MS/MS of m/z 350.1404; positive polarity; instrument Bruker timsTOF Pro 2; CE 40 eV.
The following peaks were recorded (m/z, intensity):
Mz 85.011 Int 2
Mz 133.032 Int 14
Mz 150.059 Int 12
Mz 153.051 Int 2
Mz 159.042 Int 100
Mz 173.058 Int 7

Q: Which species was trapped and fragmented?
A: [M+H]+
Q: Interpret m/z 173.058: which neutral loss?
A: C7H15NO2S
Q: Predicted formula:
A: C16H22F3NO2S
Q: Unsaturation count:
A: 5
Q: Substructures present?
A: secondary amine, benzene ring, trifluoromethyl
Q: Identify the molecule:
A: 3-({2-methyl-2-[3-(trifluoromethyl)phenyl]propyl}amino)-1lambda6-thiane-1,1-dione
Q: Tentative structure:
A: CC(C)(CNC1CCCS(=O)(=O)C1)c1cccc(C(F)(F)F)c1
